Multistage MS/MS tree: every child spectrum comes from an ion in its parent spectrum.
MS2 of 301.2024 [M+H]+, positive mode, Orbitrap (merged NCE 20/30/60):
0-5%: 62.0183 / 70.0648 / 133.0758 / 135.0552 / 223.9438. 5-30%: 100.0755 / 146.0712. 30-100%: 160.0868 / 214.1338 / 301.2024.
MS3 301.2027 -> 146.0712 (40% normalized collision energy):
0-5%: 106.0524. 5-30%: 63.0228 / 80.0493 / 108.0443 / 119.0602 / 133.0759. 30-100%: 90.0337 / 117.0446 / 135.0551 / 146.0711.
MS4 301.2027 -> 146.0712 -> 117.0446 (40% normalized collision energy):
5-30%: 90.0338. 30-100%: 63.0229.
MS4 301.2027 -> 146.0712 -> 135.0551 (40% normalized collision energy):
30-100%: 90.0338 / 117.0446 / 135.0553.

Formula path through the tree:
C17H25N4O+ -(C9H17NO)-> C8H8N3+ -(CH3N)-> C7H5N2+
1. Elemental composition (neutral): C17H24N4O
2. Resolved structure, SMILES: n1c(N2CCCC(CN3CCOCC3)C2)ccc(C#N)c1C
